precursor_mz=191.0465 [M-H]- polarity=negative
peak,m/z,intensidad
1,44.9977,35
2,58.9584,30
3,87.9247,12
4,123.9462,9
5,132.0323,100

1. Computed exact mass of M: 192.0535
2. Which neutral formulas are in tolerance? C9H8N2O3 (+1.5 ppm), C7H10F2N2S (+2.6 ppm), C6H9FN2O4 (-4.5 ppm)
3. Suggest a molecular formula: C9H8N2O3
4. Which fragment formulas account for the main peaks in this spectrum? 132.0323 C7H4N2O-; 44.9977 CHO2-
5. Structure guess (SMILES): Cn1c(=O)[nH]c2cc(C(=O)O)ccc21
6. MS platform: Orbitrap ID-X
7. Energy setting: 60% (normalized)
